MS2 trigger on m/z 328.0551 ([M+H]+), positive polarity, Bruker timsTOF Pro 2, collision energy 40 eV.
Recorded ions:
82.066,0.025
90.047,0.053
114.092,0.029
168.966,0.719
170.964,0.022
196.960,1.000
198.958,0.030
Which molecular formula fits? C14H18BrNO3
What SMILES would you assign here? COC1CC(CO)N(C(=O)c2cccc(Br)c2C)C1
